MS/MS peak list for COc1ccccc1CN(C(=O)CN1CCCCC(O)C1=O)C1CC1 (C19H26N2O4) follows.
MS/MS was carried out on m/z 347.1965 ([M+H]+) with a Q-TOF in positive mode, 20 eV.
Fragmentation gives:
* 170.0816  100 "C8H12NO3+"
* 121.0652  75 "C8H9O+"
* 178.1232  51 "C11H16NO+"
* 142.0866  28 "C7H12NO2+"
* 91.0545  6 "C7H7+"
* 114.0916  6 "C6H12NO+"
* 198.0562  2 "C12H8NO2+"
* 93.0701  2 "C7H9+"
